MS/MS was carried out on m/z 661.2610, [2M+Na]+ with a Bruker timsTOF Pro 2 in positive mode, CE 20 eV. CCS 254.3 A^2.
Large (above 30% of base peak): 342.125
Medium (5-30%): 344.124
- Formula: C16H21N3O2S
